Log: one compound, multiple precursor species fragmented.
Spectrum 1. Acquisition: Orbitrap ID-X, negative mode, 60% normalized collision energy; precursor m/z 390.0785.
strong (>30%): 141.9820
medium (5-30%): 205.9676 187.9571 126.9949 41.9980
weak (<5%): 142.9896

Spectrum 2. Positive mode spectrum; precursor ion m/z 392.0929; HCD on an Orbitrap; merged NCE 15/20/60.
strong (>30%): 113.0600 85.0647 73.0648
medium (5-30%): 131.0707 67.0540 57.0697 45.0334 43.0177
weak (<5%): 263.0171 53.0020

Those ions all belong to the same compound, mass 391.0858 from 390.0785 as [M-H]-; 391.0856 from 392.0929 as [M+H]+.
formula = C16H22ClNO6S
fragments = from the [M+H]+ precursor, 113.0600 C6H9O2+, 85.0647 C5H9O+, 73.0648 C4H9O+, 67.0540 C5H7+, 45.0334 C2H5O+
smiles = COCC(C)Oc1ccc(Cl)cc1S(=O)(=O)NC(=O)C1CCCOC1
